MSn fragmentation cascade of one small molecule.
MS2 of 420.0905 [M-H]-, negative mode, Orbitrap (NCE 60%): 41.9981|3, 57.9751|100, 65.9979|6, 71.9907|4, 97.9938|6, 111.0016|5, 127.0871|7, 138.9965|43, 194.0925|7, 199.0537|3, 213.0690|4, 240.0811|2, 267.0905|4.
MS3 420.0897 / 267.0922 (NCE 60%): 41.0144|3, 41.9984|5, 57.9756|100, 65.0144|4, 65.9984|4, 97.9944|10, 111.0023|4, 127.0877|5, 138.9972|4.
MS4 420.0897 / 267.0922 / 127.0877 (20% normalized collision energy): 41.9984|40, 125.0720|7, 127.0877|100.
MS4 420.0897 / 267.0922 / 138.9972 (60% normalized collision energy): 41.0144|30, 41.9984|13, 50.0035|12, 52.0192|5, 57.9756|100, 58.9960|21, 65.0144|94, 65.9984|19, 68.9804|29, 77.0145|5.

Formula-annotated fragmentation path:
C18H19ClN5O3S-, minus C7H4ClNO gives C11H15N4O2S-, minus C5H4N2OS gives C6H11N2O-
C18H19ClN5O3S-, minus C7H4ClNO gives C11H15N4O2S-, minus C6H12N2O gives C5H3N2OS-
Formula	C18H20ClN5O3S
Smiles	NC(=O)C1CCN(C(=O)Cc2csc(NC(=O)Nc3ccc(Cl)cc3)n2)CC1
Name	1-[2-(2-{[(4-CHLOROPHENYL)CARBAMOYL]AMINO}-1,3-THIAZOL-4-YL)ACETYL]PIPERIDINE-4-CARBOXAMIDE
